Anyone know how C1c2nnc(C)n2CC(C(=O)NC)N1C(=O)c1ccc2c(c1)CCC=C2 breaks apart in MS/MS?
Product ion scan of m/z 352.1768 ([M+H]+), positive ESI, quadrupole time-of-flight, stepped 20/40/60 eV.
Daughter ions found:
**big peaks, over 30%** 128.0629 [C10H8+] 129.0704 [C10H9+] 157.0658 [C11H9O+] 352.1768 [C19H22N5O2+]
**mid-size peaks, 5 to 30%** 127.0552 [C10H7+] 321.1349 [C18H17N4O2+]
**small peaks, up to 5%** 143.0866 170.0970 [C12H12N+] 198.0927 [C13H12NO+] 214.0870 [C13H12NO2+] 257.1287 [C15H17N2O2+]
CCS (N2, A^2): 269.4
